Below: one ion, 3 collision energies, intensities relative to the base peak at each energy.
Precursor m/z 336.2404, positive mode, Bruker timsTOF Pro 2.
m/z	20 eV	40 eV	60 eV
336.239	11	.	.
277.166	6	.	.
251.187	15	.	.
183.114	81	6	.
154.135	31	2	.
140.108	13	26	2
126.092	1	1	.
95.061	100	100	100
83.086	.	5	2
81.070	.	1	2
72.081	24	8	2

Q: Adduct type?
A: [M+H]+
Q: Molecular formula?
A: C17H29N5O2
Q: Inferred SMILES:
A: CCCN(Cc1cnn(C)c1)C(=O)NC1CCC(C(=O)NC)CC1
